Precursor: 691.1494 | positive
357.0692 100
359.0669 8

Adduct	[2M+Na]+
Formula	C13H16F2N2O4S
Precursor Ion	C26H32F4N4NaO8S2+
Instrument	Bruker timsTOF Pro 2
Collision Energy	stepped 20/40/60 eV
Ccs	251.7
